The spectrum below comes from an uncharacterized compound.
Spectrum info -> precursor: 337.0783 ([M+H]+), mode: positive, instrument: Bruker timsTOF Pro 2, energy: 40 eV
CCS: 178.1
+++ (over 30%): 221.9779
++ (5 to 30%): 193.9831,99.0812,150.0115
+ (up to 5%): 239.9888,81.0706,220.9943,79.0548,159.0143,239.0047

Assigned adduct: [M+H]+. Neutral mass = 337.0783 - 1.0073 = 336.0710 Da.
Candidates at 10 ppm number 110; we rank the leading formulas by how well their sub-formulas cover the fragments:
C13H12N4O7 +1.3 ppm, 100%
C14H16N4O2S2 -1.3 ppm, 100%
C16H17ClN2O2S +3.3 ppm, 100%
Explained-intensity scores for C16H17ClN2O2S and C13H12N4O7 are indistinguishable; the molecular formula is C16H17ClN2O2S (+3.3 ppm, RDBE 9).
Can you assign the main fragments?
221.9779 C10H5ClNOS+, loss of C6H13NO
193.9831 C9H5ClNS+, loss of C7H13NO2
99.0812 C6H11O+, loss of C10H7ClN2OS
81.0706 C6H9+, loss of C10H9ClN2O2S
These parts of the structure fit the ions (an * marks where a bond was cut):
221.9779 *C(=O)c1csc(-c2ccc(Cl)cc2)n1
193.9831 *c1csc(-c2ccc(Cl)cc2)n1
99.0812 *C(C)C1CCCO1
Result: 2-(4-chlorophenyl)-N-[1-(oxolan-2-yl)ethyl]-1,3-thiazole-4-carboxamide | C16H17ClN2O2S | CC(NC(=O)c1csc(-c2ccc(Cl)cc2)n1)C1CCCO1
The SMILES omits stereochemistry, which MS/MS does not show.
